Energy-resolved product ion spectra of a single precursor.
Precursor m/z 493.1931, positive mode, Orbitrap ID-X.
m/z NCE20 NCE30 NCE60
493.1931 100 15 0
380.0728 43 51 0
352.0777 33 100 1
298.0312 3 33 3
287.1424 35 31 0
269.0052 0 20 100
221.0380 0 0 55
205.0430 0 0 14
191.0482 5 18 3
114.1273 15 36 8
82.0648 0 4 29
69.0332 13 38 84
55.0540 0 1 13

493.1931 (C23H33N4O4S2+) is most intense at low collision energy but is overtaken by 269.0052 (C10H9N2O3S2+) at high collision energy.
Adduct	[M+H]+
Formula	C23H32N4O4S2
Smiles	Cc1sc(-c2noc(C3CC3)n2)cc1S(=O)(=O)N1CCC(C(=O)NC2CCC(C)CC2)CC1
